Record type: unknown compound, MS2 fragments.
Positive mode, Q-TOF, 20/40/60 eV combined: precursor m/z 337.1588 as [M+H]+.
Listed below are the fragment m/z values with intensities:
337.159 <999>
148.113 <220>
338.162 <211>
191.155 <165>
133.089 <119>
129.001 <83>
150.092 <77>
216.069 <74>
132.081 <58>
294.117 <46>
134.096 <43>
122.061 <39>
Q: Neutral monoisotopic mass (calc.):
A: 336.1508
Q: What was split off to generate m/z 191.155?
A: C5H6O3S
Q: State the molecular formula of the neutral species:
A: C17H24N2O3S
Q: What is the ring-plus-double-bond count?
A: 7
Q: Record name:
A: 3-[4-(2,3-dimethylphenyl)piperazine-1-carbonyl]-1lambda6-thiolane-1,1-dione
Q: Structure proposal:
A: Cc1cccc(N2CCN(C(=O)C3CCS(=O)(=O)C3)CC2)c1C
